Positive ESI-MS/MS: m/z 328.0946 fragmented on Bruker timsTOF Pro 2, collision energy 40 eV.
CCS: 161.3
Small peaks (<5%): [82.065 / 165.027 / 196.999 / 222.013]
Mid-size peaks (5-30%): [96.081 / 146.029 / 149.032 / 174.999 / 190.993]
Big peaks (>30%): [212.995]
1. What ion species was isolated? [M+H]+
2. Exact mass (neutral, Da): 327.0864
3. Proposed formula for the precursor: C11H17F3N3O3S+
4. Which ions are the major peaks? 212.995 C5H4F3N2O2S+, 149.032 C5H4F3N2+, 96.081 C6H10N+
5. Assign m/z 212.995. C5H4F3N2O2S+
6. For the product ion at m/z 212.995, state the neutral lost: C6H13NO
7. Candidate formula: C11H16F3N3O3S
8. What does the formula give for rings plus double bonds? 4
9. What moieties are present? alcohol; sulfonamide; pyrrolidine; pyrazole; trifluoromethyl
10. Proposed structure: CC1CN(S(=O)(=O)c2cn(C)nc2C(F)(F)F)CC1CO
